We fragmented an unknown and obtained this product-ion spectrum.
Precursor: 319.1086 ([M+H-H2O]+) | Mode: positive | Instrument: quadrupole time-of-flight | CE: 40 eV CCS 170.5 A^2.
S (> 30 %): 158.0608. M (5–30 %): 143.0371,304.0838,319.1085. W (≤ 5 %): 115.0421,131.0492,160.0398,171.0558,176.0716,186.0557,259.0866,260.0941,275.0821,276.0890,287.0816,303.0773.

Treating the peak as [M+H-H2O]+ leaves a neutral of 319.1086 + 17.0033 = 336.1119 Da.
Entry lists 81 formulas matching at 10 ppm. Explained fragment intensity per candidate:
C10H18FN6O4P +2.3 ppm, 97%
C19H16N2O4 +2.6 ppm, 100%
C9H14F2N8O4 +3.8 ppm, 100%
C14H17ClN6O2 +5.2 ppm, 99%
Tie-break: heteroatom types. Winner C19H16N2O4 (+2.6 ppm, RDBE 13); runner-up C9H14F2N8O4 needs more element kinds.
Proposed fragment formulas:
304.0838 C18H12N2O3+, loss of CH3
186.0557 C11H8NO2+, loss of C8H7NO
171.0558 C10H7N2O+, loss of C9H8O2
158.0608 C10H8NO+, loss of C9H7NO2
143.0371 C9H5NO+, loss of C10H10NO2
Substructures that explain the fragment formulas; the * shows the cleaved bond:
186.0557 *C(=O)Cn1ccc(=O)c2ccccc21
158.0608 *Cn1ccc(=O)c2ccccc21
143.0371 *n1ccc(=O)c2ccccc21
Hence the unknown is O=C(Cn1ccc(=O)c2ccccc21)NCc1ccc2c(c1)OCO2, corresponding to C19H16N2O4.
